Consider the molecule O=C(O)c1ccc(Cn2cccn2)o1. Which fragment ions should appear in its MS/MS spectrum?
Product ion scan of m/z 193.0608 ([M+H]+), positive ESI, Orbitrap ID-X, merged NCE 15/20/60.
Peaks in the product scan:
(125.023,100)
(79.018,44)
(51.023,17)
(69.033,10)
(97.028,9)
(53.038,4)
(193.061,4)
